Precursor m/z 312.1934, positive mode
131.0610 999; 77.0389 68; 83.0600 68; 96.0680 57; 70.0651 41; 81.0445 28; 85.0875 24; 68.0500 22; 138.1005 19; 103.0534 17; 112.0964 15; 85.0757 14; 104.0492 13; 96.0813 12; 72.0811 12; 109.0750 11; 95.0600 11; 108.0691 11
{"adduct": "[M+H]+", "candidate_formulas": "C16H21N7 (+0.9 ppm), C10H23F2N7O2 (-6.4 ppm), C12H27ClFN5O (-8.7 ppm); 21 CHNOPSFCl formulas within 10 ppm", "formula": "C16H21N7", "diagnostic_ions": "77.0389 = phenyl, 70.0651 = pyrrolinium (proline/pyrrolidine immonium)", "smiles": "CN(C)C1CN(Cc2ccc3cn[nH]c3c2)CC1n1ccnn1", "instrument": "Bruker timsTOF Pro 2", "collision_energy": "40 eV", "ccs": "176.2"}
